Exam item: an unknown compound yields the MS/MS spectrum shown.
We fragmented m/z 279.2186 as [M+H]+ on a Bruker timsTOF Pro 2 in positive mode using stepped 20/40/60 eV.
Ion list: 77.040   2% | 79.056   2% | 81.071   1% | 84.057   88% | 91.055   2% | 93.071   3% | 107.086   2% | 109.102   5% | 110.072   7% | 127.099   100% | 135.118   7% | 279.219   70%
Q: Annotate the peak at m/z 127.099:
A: C5H11N4+
Q: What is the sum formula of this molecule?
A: C15H26N4O
Q: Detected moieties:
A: amide
Q: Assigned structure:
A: C1CCCC(C(C)CC(=O)NC(C)c2nncn2C)C1
